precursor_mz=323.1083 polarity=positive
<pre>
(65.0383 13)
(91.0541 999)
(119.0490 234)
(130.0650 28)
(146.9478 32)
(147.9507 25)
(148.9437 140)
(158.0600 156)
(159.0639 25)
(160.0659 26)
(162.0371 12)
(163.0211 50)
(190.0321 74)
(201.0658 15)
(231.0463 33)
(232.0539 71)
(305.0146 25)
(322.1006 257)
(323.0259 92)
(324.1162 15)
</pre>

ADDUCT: [M]+
FORMULA: C18H17N3OS
FRAGMENTS: 322.1006 C18H16N3OS+; 232.0539 C11H10N3OS+; 231.0463 C11H9N3OS+; 119.0490 C8H7O+; 91.0541 C7H7+
DIAGNOSTIC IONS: 91.0541 = benzyl/tropylium
NAME: [4-amino-2-(benzylamino)-1,3-thiazol-5-yl](4-methylphenyl)methanone
SMILES: c1cccc(CNc2nc(N)c(C(=O)c3ccc(C)cc3)s2)c1
INSTRUMENT: Orbitrap ID-X
COLLISION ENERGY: NCE 45%
